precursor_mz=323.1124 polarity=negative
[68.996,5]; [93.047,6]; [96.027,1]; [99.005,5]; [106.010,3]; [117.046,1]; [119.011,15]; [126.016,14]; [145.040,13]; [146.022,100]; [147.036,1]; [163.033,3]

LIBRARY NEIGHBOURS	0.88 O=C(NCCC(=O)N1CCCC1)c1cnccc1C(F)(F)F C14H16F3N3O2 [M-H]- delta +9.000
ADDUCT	[M-H]-
NEUTRAL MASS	324.1198
CANDIDATE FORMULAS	C15H15F3N4O (-0.4 ppm), C7H19F3N6O3S (+1.6 ppm), C15H20F4OS (+8.0 ppm), C13H23ClFN2O2P (+8.3 ppm); 55 CHNOPSFCl formulas within 10 ppm
FORMULA	C15H15F3N4O
PRECURSOR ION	C15H14F3N4O-
RDBE	9
SMILES	C1CC(c2ccn[nH]2)CCN1C(=O)c1cnccc1C(F)(F)F
INSTRUMENT	Bruker timsTOF Pro 2
COLLISION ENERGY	60 eV
CCS	172.6
